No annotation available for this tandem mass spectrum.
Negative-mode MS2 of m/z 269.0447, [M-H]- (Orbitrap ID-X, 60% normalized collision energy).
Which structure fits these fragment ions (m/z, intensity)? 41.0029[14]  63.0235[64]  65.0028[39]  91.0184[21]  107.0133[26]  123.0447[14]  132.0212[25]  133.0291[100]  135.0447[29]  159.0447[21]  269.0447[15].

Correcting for [M-H]-, the parent compound comes out at 269.0447 + 1.0073 = 270.0520 Da.
Q: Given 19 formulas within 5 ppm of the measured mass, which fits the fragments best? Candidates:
C10H11ClN4O3 0.0 ppm, 100%
C9H11N4O4P +0.7 ppm, 100%
C13H12F2O2S -2.3 ppm, 100%
C8H7FN6O4 +2.6 ppm, 100%
C15H10O5 -3.1 ppm, 100%
Tied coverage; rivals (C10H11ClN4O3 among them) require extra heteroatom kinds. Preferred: C15H10O5, -3.1 ppm, RDBE 11.
Proposed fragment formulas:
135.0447 C8H7O2-, loss of C7H2O3
133.0291 C8H5O2-, loss of C7H4O3
132.0212 C8H4O2-, loss of C7H5O3
91.0184 C6H3O-, loss of C9H6O4
63.0235 C5H3-, loss of C10H6O5
Everything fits genistein, C15H10O5, SMILES c12cc(O)cc(O)c1c(=O)c(-c1ccc(O)cc1)co2.
Anyone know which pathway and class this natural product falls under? Shikimates and Phenylpropanoids; Isoflavonoids
